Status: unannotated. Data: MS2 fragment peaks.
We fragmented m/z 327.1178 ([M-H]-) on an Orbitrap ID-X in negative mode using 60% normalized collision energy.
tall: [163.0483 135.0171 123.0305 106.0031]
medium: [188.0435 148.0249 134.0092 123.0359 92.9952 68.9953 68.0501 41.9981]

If [M-H]- is correct, the neutral compound is 327.1178 + 1.0073 = 328.1251 Da.
Neutral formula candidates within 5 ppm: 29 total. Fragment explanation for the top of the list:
C13H23F3N2S2 -1.2 ppm, 85%
C12H19F3N2O5 +1.4 ppm, 78%
C10H16N8O5 +2.2 ppm, 73%
C13H15F3N6O -2.6 ppm, 100%
C9H21ClN6O5 -3.4 ppm, 63%
Checked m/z 41.9981 again - fits CNO- under C13H15F3N6O, nothing fits under C13H23F3N2S2.
best_formula=C13H15F3N6O ppm_error=-2.6 rdbe=8
Fragment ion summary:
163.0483 C6H6F3N2-, loss of C7H8N4O
135.0171 C4H2F3N2-, loss of C9H12N4O
123.0359 C6H4FN2-, loss of C7H10F2N4O
123.0305 C4H3N4O-, loss of C9H11F3N2
68.9953 CF3-, loss of C12H14N6O
The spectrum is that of N-(4-cyclopropyl-5-methyl-4H-1,2,4-triazol-3-yl)-1-ethyl-3-(trifluoromethyl)-1H-pyrazole-4-carboxamide, C13H15F3N6O, SMILES C1(n2c(C)nnc2NC(=O)c2cn(CC)nc2C(F)(F)F)CC1.
